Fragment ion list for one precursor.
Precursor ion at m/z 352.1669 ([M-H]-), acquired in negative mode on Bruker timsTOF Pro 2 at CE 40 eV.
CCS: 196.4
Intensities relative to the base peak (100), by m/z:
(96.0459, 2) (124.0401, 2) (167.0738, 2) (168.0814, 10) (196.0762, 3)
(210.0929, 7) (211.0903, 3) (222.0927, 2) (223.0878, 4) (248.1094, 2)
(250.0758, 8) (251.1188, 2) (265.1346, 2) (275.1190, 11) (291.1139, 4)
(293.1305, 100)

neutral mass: 353.1739
precursor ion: C20H22N3O3-
fragments: 293.1305 C18H17N2O2-, 275.1190 C18H15N2O-, 250.0758 C15H10N2O2-, 210.0929 C14H12NO-, 168.0814 C12H10N-
formula: C20H23N3O3
rdbe: 11
groups: amide; alcohol; aniline nitrogen; benzene ring; piperidine
name: 2-{3-hydroxy-1-[3-(phenylamino)benzoyl]piperidin-3-yl}acetamide
smiles: NC(=O)CC1(O)CCCN(C(=O)c2cccc(Nc3ccccc3)c2)C1
